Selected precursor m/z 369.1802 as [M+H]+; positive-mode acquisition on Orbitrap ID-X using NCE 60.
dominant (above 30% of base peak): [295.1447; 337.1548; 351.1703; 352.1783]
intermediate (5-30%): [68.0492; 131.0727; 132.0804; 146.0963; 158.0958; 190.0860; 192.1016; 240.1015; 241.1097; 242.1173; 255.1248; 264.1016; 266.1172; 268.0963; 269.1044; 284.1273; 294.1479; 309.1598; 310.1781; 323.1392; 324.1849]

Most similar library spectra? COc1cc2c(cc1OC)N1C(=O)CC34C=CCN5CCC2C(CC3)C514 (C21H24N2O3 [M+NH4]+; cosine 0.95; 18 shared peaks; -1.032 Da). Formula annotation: C21H24N2O4. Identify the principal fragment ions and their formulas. 352.1783 C21H24N2O3+, 351.1703 C21H23N2O3+, 337.1548 C20H21N2O3+, 309.1598 C19H21N2O2+, 295.1447 C18H19N2O2+, 242.1173 C15H16NO2+, 190.0860 C11H12NO2+, 158.0958 C11H12N+. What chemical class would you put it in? Organoheterocyclic compounds > Quinolines and derivatives > Hydroquinolines. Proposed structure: COc1cc2c(cc1OC)N1C(=O)CC34C=CC[N+]5([O-])CCC2C(CC3)C145.
